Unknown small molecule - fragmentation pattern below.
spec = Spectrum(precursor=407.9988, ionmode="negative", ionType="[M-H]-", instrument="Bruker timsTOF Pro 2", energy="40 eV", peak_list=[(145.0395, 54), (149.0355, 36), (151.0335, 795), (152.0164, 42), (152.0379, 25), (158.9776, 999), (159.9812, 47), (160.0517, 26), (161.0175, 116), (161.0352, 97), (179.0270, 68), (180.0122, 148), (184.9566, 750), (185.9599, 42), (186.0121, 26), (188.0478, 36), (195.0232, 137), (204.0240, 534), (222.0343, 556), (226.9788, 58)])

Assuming [M-H]-, subtracting the adduct gives 407.9988 + 1.0073 = 409.0061 Da for the neutral.
234 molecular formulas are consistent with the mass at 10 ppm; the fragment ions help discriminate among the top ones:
C10H13Cl2N9OS2 -0.2 ppm, 100%
C13H8FN7O4S2 -0.6 ppm, 100%
C14H16ClNO7S2 +1.0 ppm, 100%
C17H13Cl2N3O3S +1.5 ppm, 100%
Fragment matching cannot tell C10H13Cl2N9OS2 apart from C17H13Cl2N3O3S; the correct formula is C17H13Cl2N3O3S (+1.5 ppm, RDBE 12).
Annotated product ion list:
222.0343 C9H8N3O2S-, loss of C8H4Cl2O
204.0240 C9H6N3OS-, loss of C8H6Cl2O2
195.0232 C8H7N2O2S-, loss of C9H5Cl2NO
184.9566 C8H3Cl2O-, loss of C9H9N3O2S
161.0175 C8H5N2S-, loss of C9H7Cl2NO3
158.9776 C7H5Cl2-, loss of C10H7N3O3S
151.0335 C7H7N2S-, loss of C10H5Cl2NO3
Fragment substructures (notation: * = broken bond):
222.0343 *Nc1nc(-c2cc(C(N)=O)oc2C)cs1
195.0232 *c1nc(-c2cc(C(N)=O)oc2*)cs1
184.9566 *C(=O)Cc1ccc(Cl)c(Cl)c1
158.9776 *Cc1ccc(Cl)c(Cl)c1
With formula C17H13Cl2N3O3S, the structure that explains the spectrum is Cc1oc(C(N)=O)cc1-c1csc(NC(=O)Cc2ccc(Cl)c(Cl)c2)n1.
